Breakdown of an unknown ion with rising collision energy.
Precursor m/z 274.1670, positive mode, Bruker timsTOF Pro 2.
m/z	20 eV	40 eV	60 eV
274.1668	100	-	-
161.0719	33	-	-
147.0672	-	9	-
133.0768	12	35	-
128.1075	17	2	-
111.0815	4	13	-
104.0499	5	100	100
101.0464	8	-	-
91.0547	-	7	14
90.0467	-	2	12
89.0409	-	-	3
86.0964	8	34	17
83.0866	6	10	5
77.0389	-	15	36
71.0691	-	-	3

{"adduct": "[M+H]+", "fragments": "128.1075 C7H14NO+; 111.0815 C7H11O+; 86.0964 C5H12N+; 77.0389 C6H5+", "formula": "C14H19N5O", "smiles": "CCC(C)(C)NC(=O)Cn1nnc(-c2ccccc2)n1"}
